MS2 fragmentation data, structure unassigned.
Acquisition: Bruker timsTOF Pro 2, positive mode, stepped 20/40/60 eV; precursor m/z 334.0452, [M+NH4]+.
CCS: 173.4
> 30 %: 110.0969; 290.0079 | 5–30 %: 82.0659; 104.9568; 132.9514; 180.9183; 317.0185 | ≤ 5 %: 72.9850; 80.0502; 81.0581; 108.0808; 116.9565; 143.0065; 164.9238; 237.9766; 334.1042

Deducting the [M+NH4]+ adduct from the precursor gives 334.0452 - 18.0338 = 316.0114 Da.
Even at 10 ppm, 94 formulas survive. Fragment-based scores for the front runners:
C8H14FN2O4PS2 -0.9 ppm, 100%
C12H13ClN2O2S2 +2.1 ppm, 100%
C11H13N2O3PS2 +2.7 ppm, 100%
Product-ion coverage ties C12H13ClN2O2S2 with C11H13N2O3PS2; formula assigned as C12H13ClN2O2S2 (+2.1 ppm, RDBE 7).
Working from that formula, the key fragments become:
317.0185 C12H14ClN2O2S2+, loss of ammonia from the adduct (H3N)
290.0079 C11H13ClNO2S2+, loss of CH4N2
180.9183 C4H2ClO2S2+, loss of C8H15N3
116.9565 C4H2ClS+, loss of C8H15N3O2S
110.0969 C7H12N+, loss of C5H5ClN2O2S2
82.0659 C5H8N+, loss of C7H9ClN2O2S2
Fragmentation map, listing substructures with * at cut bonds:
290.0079 *C1(N(C2CC2)S(=O)(=O)c2ccc(Cl)s2)CCC1
180.9183 *S(=O)(=O)c1ccc(Cl)s1
116.9565 *c1ccc(Cl)s1
110.0969 *N(C1CC1)C1(*)CCC1
Match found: C12H13ClN2O2S2 / N#CC1(N(C2CC2)S(=O)(=O)c2ccc(Cl)s2)CCC1
